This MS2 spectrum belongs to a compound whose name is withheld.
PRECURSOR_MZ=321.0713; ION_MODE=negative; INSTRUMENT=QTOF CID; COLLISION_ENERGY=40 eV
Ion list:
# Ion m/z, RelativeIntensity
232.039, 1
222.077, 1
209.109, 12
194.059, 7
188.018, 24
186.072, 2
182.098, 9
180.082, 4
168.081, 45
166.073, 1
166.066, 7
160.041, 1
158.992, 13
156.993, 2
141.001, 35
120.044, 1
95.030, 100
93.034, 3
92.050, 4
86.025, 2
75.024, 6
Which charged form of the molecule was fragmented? [M-H]-. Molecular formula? C15H15FN2O3S. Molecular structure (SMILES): CN(CC(=O)Nc1ccccc1)S(=O)(=O)c1ccccc1F.
